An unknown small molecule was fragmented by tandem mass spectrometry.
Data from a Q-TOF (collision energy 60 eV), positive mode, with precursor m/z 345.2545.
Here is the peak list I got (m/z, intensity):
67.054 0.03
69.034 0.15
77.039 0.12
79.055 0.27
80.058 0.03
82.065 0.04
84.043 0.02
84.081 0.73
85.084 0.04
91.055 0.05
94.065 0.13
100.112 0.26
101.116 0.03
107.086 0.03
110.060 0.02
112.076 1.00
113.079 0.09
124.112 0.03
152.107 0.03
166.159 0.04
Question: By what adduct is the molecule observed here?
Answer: [M+H]+
Question: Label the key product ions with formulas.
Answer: 112.076 C6H10NO+; 84.081 C5H10N+; 79.055 C6H7+
Question: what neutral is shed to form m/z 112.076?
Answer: C15H23NO
Question: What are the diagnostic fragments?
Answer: 84.081 = tetrahydropyridinium (piperidine type)
Question: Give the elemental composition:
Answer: C21H32N2O2
Question: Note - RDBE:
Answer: 7
Question: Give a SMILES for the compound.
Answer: CC(C)N(CC1CC2C=CC1C2)C(=O)C1CCN(C(=O)C2CC2)CC1
Question: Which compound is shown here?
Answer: N-({bicyclo[2.2.1]hept-5-en-2-yl}methyl)-1-cyclopropanecarbonyl-N-(propan-2-yl)piperidine-4-carboxamide
